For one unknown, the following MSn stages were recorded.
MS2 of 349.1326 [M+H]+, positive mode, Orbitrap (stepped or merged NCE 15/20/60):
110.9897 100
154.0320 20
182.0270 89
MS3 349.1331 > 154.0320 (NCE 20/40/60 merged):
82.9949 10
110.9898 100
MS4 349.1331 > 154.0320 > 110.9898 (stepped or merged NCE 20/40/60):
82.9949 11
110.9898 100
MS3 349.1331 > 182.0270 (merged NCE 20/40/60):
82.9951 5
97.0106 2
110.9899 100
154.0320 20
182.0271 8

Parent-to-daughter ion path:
C16H21N4O3S+ -(C9H13N3O2)-> C7H8NOS+ -(C2H5N)-> C5H3OS+
C16H21N4O3S+ -(C8H13N3O)-> C8H8NO2S+
formula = C16H20N4O3S
smiles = C1CN(C(=O)CN(C)C(=O)c2cccs2)CCC1c1nc(C)no1
